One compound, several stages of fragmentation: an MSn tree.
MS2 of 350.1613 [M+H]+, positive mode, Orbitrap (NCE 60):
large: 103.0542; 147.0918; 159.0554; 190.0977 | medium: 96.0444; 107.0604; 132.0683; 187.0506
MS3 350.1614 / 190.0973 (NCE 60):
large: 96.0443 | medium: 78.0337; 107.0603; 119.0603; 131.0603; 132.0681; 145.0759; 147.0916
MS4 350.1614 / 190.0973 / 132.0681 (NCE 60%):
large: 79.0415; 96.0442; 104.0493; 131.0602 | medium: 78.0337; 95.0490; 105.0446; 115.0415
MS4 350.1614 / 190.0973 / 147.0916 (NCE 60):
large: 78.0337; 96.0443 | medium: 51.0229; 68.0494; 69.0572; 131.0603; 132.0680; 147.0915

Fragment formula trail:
C19H20N5O2+, minus C9H8N2O gives C10H12N3O+, minus C2H4NO gives C8H8N2+
C19H20N5O2+, minus C9H8N2O gives C10H12N3O+, minus CHNO gives C9H11N2+
Q: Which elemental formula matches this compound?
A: C19H19N5O2
Q: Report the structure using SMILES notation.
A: O=C(Cc1n[nH]c(=O)c2ccccc12)NC1CCN(c2ccccn2)C1
